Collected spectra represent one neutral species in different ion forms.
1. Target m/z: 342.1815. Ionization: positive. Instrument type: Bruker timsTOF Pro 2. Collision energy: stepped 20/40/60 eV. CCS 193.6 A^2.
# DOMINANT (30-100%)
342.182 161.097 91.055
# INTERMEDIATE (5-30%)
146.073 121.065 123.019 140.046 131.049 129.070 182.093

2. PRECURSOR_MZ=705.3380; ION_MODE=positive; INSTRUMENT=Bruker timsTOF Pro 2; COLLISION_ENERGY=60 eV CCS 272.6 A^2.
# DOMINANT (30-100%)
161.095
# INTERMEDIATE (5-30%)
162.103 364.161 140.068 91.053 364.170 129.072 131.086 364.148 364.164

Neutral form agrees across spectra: 341.1742 from 342.1815 as [M+H]+, 341.1744 from 705.3380 as [2M+Na]+.
{"formula": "C19H23N3O3", "fragments": "from the [2M+Na]+ precursor, 162.103 C9H12N3+; 161.095 C11H13O+; 131.086 C10H11+; 129.072 C10H9+; 91.053 C7H7+", "smiles": "CCCn1nc(C(=O)NC(c2ccc(OC)cc2)C2CC2)ccc1=O"}
